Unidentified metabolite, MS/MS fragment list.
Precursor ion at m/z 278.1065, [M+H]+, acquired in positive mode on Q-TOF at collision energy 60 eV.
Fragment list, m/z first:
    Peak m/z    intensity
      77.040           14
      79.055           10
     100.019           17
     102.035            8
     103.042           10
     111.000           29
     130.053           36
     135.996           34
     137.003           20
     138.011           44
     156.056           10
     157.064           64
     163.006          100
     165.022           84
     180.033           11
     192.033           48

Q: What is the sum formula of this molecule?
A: C14H16ClN3O
Q: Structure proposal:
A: C(O)C1(CCNc2ncnc3cc(Cl)ccc23)CC1
